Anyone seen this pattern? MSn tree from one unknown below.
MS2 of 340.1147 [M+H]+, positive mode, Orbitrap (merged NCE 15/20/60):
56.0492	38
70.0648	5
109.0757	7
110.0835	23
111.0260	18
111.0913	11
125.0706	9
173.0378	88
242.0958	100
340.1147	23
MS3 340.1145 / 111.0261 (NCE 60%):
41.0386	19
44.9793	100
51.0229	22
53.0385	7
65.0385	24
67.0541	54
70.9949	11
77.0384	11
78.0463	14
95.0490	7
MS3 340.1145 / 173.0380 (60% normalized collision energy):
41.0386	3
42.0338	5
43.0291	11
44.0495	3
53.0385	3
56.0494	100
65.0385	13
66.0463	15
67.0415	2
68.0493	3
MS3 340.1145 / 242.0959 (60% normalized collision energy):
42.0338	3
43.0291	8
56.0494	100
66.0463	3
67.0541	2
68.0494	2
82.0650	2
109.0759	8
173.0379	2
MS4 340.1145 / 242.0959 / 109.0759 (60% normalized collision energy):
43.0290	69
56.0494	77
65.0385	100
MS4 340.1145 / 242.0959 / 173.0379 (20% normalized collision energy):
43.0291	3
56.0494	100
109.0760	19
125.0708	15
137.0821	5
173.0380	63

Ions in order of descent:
C15H22N3O2S2+, minus C9H15N3O2S gives C6H7S+
C15H22N3O2S2+, minus C9H13NS gives C6H9N2O2S+
C15H22N3O2S2+, minus C5H6S gives C10H16N3O2S+, minus C4H7NO2S gives C6H9N2+
C15H22N3O2S2+, minus C5H6S gives C10H16N3O2S+, minus C4H7N gives C6H9N2O2S+
1. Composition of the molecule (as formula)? C15H21N3O2S2
2. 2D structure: Cc1nn(C)c(C)c1S(=O)(=O)N(CCc1cccs1)C1CC1
